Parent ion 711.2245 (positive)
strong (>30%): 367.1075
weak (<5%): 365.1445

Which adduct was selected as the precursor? [2M+Na]+. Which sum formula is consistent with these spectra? C18H17FN2O4. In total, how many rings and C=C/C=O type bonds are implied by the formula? 11. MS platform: Bruker timsTOF Pro 2. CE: 20 eV. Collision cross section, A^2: 249.9.
